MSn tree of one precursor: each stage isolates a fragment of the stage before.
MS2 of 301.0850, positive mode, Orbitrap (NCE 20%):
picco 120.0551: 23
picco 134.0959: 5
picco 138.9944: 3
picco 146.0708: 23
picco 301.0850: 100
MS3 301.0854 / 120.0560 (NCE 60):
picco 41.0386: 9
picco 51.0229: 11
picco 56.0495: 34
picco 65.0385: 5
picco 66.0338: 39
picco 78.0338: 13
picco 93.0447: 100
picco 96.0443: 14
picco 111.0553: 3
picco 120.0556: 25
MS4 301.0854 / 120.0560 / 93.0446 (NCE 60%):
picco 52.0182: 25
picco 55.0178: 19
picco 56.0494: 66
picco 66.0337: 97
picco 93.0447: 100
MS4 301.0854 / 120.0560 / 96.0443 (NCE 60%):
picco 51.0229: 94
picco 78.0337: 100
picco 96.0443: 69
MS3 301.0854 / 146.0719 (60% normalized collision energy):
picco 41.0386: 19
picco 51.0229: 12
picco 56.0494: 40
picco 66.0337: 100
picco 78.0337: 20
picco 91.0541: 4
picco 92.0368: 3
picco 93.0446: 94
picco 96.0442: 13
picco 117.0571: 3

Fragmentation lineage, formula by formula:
C15H14ClN4O+, minus C9H8ClNO gives C6H6N3+, minus CHN gives C5H5N2+
C15H14ClN4O+, minus C7H6ClNO gives C8H8N3+
{"adduct": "[M+H]+", "formula": "C15H13ClN4O", "smiles": "CC(NC(=O)c1ccc(Cl)cc1)c1nnc2ccccn12"}
